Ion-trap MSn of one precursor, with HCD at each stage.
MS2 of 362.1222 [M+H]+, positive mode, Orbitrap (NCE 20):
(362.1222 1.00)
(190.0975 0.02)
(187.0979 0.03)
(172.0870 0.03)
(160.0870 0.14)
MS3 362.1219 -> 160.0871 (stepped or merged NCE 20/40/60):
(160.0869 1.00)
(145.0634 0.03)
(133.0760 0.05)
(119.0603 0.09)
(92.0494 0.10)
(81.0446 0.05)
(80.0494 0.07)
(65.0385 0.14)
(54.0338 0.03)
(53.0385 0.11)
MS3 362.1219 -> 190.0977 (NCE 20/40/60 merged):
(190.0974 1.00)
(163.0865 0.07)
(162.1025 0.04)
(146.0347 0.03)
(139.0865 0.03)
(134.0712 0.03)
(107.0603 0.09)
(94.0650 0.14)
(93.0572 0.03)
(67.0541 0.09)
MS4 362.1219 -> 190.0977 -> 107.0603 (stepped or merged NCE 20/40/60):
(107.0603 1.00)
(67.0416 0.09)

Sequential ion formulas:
C17H15F3N5O+ -(C8H5F3N2O)-> C9H10N3+
Which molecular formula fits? C17H14F3N5O. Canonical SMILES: Cc1cc2ncc3c(n2n1)CCN(C(=O)c1ccc(C(F)(F)F)nc1)C3.
